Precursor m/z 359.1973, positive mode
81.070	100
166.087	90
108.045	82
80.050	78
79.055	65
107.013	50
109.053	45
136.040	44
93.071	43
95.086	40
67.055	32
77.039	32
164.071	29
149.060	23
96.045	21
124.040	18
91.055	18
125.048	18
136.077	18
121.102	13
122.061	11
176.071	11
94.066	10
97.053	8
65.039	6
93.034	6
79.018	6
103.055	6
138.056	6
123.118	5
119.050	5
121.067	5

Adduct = [M+H]+
Candidate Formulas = C20H26N2O4 (+2.1 ppm), C17H27F5O2 (-8.6 ppm), C25H26O2 (-9.1 ppm); 54 CHNOPSFCl formulas within 10 ppm
Formula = C20H26N2O4
Diagnostic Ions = 77.039 = phenyl
Groups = amide, benzene ring
Smiles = C12CCC(CC1CCNC(=O)C(=O)Nc1ccc3c(c1)OCCCO3)C2
Instrument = Bruker timsTOF Pro 2
Collision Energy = 60 eV
Ccs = 184.3
